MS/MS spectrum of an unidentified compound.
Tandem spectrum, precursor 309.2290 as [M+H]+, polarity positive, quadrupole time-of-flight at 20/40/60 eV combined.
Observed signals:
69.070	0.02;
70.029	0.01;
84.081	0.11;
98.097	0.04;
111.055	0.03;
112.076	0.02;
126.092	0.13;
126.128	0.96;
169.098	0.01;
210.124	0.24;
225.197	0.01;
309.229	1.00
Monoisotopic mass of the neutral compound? 308.2212
The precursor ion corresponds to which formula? C16H29N4O2+
Suggest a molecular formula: C16H28N4O2
From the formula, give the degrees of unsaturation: 5
Any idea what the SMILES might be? C1CN(CCN2CC(C)OC(c3nnc(C)o3)C2)CCC1C
